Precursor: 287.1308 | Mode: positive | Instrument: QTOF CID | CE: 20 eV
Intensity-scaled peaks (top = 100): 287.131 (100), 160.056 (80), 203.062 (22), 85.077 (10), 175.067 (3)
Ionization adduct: [M+H]+
Formula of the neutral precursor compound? C15H15FN4O
Precursor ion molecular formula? C15H16FN4O+
Any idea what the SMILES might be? CCCc1nnc(NCc2cc(F)cc3cccnc23)o1
